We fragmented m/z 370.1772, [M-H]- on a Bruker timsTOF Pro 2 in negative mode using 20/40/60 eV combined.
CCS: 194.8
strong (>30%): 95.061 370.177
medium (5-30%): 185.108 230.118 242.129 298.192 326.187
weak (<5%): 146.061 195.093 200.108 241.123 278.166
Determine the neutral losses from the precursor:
CO2 (carbon dioxide) to 326.187
What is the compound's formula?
C20H25N3O4
Assigned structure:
Cc1cc(C)n(Cc2cccc(C(=O)N(CC(=O)O)C3CCOCC3)c2)n1
